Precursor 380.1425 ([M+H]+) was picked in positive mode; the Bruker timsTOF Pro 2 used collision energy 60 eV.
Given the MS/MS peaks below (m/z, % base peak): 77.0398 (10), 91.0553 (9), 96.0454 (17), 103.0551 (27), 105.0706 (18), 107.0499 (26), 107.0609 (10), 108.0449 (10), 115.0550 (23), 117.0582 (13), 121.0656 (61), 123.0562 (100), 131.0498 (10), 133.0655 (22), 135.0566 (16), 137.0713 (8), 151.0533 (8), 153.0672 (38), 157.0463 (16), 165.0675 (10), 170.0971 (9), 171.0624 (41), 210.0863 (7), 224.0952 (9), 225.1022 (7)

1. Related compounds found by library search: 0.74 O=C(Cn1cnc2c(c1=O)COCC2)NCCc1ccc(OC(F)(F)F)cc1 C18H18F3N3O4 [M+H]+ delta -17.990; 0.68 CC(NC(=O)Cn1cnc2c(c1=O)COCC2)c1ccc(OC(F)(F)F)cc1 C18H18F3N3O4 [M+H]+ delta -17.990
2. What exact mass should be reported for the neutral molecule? 379.1344
3. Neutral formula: C18H19F2N3O4
4. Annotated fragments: 210.0863 C9H12N3O3+, 171.0624 C9H9F2O+, 170.0971 C9H13FNO+, 157.0463 C8H7F2O+, 137.0713 C7H9N2O+, 107.0609 C6H7N2+
5. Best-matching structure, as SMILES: O=C(Cn1cnc2c(c1=O)COCC2)NCCc1ccc(OC(F)F)cc1
